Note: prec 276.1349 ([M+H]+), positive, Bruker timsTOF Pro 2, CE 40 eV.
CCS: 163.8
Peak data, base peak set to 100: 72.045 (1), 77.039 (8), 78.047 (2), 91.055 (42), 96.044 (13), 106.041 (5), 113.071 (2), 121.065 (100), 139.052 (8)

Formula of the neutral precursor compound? C14H17N3O3
List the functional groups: methoxy; urea; benzene ring
Molecular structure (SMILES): COc1cccc(CNC(=O)NCc2cc(C)no2)c1
